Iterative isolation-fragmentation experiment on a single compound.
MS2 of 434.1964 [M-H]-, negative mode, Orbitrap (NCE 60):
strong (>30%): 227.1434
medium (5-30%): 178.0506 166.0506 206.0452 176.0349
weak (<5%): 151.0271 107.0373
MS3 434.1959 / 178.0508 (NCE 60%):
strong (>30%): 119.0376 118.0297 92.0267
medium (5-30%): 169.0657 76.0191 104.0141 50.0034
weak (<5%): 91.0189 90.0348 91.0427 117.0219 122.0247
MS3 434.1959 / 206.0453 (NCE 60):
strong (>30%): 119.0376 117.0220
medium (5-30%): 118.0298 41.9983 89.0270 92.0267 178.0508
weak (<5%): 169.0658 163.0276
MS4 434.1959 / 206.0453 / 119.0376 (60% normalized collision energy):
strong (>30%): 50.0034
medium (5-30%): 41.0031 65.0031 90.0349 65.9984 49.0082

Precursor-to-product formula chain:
C26H28NO5-, minus C17H20O2 gives C9H8NO3-
C26H28NO5-, minus C16H20O gives C10H8NO4-, minus C3H3O3 gives C7H5NO-
Formula: C26H29NO5
Smiles: c1cc(OCC(=O)Nc2cc(C(=O)OC)ccc2O)ccc1C12CC3CC(CC(C3)C1)C2
